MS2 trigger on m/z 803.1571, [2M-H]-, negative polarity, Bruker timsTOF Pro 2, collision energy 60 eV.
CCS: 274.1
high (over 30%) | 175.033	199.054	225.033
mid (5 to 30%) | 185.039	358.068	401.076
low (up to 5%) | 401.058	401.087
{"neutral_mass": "402.0820", "precursor_ion": "C36H35N8O6S4-", "fragments": "185.039 C7H9N2O2S-, 175.033 C9H7N2S-", "formula": "C18H18N4O3S2", "rdbe": "12", "groups": "sulfonamide, urea, benzene ring, thiazole", "smiles": "Cc1cc(S(N)(=O)=O)ccc1CNC(=O)Nc1ncc(-c2ccccc2)s1"}
